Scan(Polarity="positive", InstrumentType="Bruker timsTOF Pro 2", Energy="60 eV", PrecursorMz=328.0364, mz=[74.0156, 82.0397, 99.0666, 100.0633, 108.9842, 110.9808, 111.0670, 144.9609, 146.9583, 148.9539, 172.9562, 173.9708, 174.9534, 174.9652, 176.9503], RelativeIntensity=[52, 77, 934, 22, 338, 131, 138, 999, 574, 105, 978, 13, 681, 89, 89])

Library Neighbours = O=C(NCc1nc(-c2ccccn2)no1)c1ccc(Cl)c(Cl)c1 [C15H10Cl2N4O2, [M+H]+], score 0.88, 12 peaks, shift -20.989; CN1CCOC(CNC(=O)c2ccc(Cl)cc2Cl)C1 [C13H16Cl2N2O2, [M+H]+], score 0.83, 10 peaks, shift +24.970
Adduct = [M+H]+
Formula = C12H11Cl2N5O2
Smiles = Cc1nc(NC(=O)CNC(=O)c2ccc(Cl)cc2Cl)n[nH]1
